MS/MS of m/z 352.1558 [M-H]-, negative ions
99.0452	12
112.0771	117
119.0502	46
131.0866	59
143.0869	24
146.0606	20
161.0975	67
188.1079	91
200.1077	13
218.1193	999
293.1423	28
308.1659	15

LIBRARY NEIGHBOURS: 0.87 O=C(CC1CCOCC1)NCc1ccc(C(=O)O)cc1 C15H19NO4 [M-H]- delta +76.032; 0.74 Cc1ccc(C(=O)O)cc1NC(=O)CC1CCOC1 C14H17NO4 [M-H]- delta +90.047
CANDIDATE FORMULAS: C12H25FN5O4P (+0.7 ppm), C21H23NO4 (+1.0 ppm), C14H29ClN3O3P (-1.2 ppm), C16H26F3NO2S (-1.6 ppm), C13H25ClF5N3 (-7.5 ppm); 49 CHNOPSFCl formulas within 10 ppm
FORMULA: C21H23NO4
FRAGMENTS: 218.1193 C13H16NO2-, 188.1079 C12H14NO-, 112.0771 C6H10NO-
RDBE: 11
SMILES: CN(Cc1ccc(C(=O)O)cc1)C(=O)C1CCCOC1c1ccccc1
NAME: 4-{[N-methyl-1-(2-phenyloxan-3-yl)formamido]methyl}benzoic acid
INSTRUMENT: Bruker timsTOF Pro 2
COLLISION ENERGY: 40 eV
CCS: 194.7
